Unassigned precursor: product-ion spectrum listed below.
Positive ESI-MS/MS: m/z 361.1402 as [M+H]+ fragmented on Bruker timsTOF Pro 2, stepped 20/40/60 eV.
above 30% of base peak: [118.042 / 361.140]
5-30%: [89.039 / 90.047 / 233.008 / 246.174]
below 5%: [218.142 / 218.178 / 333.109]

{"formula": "C16H22F2N2O3S", "smiles": "CCCN(C(=O)c1ccc(CS(=O)(=O)C(F)F)cc1)C1CCNC1", "name": "4-(difluoromethanesulfonylmethyl)-N-propyl-N-(pyrrolidin-3-yl)benzamide"}
